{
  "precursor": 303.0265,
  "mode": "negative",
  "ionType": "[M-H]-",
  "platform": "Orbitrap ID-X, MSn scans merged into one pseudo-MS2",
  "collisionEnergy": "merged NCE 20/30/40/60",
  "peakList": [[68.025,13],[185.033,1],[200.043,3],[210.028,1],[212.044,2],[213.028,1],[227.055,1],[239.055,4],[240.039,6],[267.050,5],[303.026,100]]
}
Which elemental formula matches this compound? C11H8ClF3N4O. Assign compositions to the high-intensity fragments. 267.050 C11H6F3N4O-; 240.039 C10H5F3N3O-; 68.025 C2H2N3-. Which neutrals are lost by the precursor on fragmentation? ClH (hydrogen chloride) to 267.050. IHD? 8. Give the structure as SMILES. O=C(CCl)Nc1cc(C(F)(F)F)ccc1-n1cncn1. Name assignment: 2-chloro-N-[2-(1H-1,2,4-triazol-1-yl)-5-(trifluoromethyl)phenyl]acetamide.
